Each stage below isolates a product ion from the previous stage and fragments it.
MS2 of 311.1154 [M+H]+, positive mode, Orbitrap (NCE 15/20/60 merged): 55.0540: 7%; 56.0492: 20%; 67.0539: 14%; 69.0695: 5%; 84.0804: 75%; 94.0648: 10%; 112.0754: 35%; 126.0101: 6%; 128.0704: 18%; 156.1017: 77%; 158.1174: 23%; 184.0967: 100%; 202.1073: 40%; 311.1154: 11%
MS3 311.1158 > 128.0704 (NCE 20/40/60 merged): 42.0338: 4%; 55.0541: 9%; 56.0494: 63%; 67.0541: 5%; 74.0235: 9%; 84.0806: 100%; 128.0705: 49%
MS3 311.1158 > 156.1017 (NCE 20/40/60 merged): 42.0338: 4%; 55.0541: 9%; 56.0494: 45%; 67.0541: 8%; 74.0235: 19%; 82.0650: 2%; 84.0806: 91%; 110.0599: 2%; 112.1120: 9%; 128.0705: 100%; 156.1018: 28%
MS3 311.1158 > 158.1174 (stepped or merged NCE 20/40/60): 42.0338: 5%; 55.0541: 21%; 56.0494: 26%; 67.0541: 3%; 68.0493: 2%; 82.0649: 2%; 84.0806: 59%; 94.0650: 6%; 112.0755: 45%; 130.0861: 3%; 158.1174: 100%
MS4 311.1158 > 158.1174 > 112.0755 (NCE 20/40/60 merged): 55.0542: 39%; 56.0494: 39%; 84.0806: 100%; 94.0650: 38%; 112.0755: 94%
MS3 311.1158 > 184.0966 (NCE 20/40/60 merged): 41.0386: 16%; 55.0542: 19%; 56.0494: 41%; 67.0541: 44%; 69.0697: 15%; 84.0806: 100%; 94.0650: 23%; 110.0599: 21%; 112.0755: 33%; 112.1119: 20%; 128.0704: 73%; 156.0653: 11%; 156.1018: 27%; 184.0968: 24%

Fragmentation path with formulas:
C15H20ClN2O3+ -(C9H10ClNO)-> C6H10NO2+
C15H20ClN2O3+ -(C7H6ClNO)-> C8H14NO2+
C15H20ClN2O3+ -(C7H4ClNO)-> C8H16NO2+ -(C2H6O)-> C6H10NO+
C15H20ClN2O3+ -(C6H6ClN)-> C9H14NO3+
formula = C15H19ClN2O3
smiles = CCOC(=O)C1CCN(C(=O)Nc2ccccc2Cl)CC1
